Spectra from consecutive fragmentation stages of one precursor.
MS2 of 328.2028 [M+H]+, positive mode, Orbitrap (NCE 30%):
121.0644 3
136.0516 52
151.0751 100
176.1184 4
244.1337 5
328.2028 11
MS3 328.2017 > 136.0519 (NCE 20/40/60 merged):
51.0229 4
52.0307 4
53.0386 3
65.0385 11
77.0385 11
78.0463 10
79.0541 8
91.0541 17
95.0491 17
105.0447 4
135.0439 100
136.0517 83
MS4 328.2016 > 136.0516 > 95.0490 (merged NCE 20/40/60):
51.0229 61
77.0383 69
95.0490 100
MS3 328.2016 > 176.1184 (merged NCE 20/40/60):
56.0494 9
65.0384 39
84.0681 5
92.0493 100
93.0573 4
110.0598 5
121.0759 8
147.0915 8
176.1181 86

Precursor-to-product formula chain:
C19H26N3O2+ -(C11H18N3)-> C8H8O2+ -(C2HO)-> C6H7O+
C19H26N3O2+ -(C9H12O2)-> C10H14N3+
{"formula": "C19H25N3O2", "smiles": "c1ccc(OC)c(OC)c1CN1CCN(Cc2cccnc2)CC1"}
